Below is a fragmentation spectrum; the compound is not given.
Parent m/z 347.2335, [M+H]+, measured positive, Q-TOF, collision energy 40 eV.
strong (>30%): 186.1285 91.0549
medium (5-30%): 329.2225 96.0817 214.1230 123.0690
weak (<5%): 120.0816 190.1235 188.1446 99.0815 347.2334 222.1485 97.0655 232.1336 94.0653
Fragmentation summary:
329.2225 C20H29N2O2+, 214.1230 C14H16NO+, 186.1285 C13H16N+, 96.0817 C6H10N+, 91.0549 C7H7+
What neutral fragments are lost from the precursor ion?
H2O (water) to 329.2225
Determine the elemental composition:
C20H30N2O3
Moieties:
amide; alcohol; tertiary amine; benzene ring; piperidine
Structure, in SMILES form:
C1OCCC1C(C)NC(=O)CC1(O)CCCN(Cc2ccccc2)C1
